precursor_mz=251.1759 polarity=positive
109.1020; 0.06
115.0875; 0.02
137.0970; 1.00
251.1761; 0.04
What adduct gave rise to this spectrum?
[M+H]+
Candidate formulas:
C7H22N8S (-0.8 ppm), C14H22N2O2 (+2.0 ppm), C13H27ClO2 (-5.3 ppm), C9H23ClN6 (+5.4 ppm); 7 CHNOPSFCl formulas within 10 ppm
What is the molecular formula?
C14H22N2O2
Which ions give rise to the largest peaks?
137.0970 C9H13O+; 109.1020 C8H13+
What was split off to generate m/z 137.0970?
C5H10N2O
SMILES:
CN(C(=O)C1=CCC(C)(C)CC1)C1CCNC1=O
Instrument:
Bruker timsTOF Pro 2
Collision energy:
20 eV
Collision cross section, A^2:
162.7
